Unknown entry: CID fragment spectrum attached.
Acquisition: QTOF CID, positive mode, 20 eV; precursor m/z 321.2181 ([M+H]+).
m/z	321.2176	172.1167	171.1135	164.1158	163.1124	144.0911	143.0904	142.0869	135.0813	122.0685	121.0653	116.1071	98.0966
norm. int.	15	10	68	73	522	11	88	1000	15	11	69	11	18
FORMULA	C18H28N2O3
SMILES	CCCOc1ccc(CNC(=O)N2CCC(CO)CC2)c(C)c1
